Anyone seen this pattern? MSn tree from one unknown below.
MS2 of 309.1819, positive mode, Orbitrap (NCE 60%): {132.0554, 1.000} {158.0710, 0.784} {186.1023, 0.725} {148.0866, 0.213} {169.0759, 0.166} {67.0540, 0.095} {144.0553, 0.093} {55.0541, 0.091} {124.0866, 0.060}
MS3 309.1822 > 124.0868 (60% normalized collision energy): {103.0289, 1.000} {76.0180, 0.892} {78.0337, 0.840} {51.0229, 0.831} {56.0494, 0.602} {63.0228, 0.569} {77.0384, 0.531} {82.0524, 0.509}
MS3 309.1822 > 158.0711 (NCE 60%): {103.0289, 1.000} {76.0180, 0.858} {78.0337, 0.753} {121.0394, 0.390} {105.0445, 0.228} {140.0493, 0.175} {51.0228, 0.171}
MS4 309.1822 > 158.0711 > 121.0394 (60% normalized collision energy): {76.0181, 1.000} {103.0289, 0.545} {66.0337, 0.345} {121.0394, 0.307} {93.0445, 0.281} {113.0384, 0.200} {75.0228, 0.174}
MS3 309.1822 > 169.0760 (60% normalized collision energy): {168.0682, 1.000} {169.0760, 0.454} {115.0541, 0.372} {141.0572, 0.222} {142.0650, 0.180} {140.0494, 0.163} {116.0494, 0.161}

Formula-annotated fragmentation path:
C17H21N6+ -(C11H11N3)-> C6H10N3+
C17H21N6+ -(C8H13N3)-> C9H8N3+
C17H21N6+ -(C6H12N4)-> C11H9N2+
Precursor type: [M+H]+
From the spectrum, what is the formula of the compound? C17H20N6
Report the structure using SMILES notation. Cc1cnc(N(C)C2CCCN(c3ncccc3C#N)C2)nc1
